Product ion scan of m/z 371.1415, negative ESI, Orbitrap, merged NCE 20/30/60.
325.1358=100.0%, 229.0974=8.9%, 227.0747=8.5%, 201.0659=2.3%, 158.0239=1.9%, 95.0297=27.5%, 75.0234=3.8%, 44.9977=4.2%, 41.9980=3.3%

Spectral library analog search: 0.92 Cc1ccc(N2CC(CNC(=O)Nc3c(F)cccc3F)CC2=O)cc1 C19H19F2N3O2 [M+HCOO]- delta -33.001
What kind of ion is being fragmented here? [M+HCOO]-
Q: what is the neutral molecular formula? C19H19FN2O2
Looking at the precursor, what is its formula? C20H20FN2O4-
Peak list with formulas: 325.1358 C19H18FN2O2-; 229.0974 C13H13N2O2-; 227.0747 C14H10FNO-; 95.0297 C6H4F-; 75.0234 C6H3-; 41.9980 CNO-
Precursor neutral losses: CH2O2 (formic acid from the adduct) to 325.1358
Compute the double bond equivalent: 11
What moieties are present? amide; benzene ring; pyrrolidine; aryl fluoride
Compound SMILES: O=C(Nc1ccc(CC(=O)N2CCCC2)cc1)c1cccc(F)c1
